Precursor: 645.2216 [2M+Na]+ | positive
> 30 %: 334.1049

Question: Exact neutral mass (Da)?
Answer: 311.1158
Question: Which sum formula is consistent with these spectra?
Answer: C18H17NO4
Question: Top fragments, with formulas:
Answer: 334.1049 C18H17NNaO4+
Question: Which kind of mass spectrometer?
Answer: Bruker timsTOF Pro 2
Question: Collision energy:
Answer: 40 eV
Question: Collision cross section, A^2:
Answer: 238.6
